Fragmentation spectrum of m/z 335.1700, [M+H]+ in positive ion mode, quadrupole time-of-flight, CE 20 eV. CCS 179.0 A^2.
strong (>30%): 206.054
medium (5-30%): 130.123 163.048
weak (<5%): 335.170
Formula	C14H21F3N4O2
Groups	urea; morpholine; imidazole; trifluoromethyl
Smiles	CCC1CN(C(=O)NCc2nccn2CC(F)(F)F)CC(C)O1
